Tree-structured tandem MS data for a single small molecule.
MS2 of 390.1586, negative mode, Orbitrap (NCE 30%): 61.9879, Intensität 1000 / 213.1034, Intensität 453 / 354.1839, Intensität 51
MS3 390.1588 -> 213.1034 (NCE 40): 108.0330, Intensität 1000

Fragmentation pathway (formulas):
C20H25ClN3O3- -(C7H12ClNO2)-> C13H13N2O-
Q: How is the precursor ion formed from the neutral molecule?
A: [M+Cl]-
Q: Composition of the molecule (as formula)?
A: C20H25N3O3
Q: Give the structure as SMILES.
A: Cc1cccc(Oc2ccc(NC(=O)NC3(C)CCOCC3)cn2)c1C
